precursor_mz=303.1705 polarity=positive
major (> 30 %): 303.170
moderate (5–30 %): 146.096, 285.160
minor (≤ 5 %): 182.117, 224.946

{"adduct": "[M+H]+", "candidate_formulas": "C17H22N2O3 (+0.6 ppm), C12H25F3N2OS (-2.5 ppm), C12H23ClN6O (+3.4 ppm), C12H22F4N2O2 (+4.9 ppm); 13 CHNOPSFCl formulas within 5 ppm", "formula": "C17H22N2O3", "precursor_ion": "C17H23N2O3+", "neutral_losses": "H2O (water) to 285.160", "smiles": "O=C(O)C1CCCN(C2CCCN(c3ccccc3)C2=O)C1", "instrument": "Orbitrap ID-X", "collision_energy": "NCE 15%"}
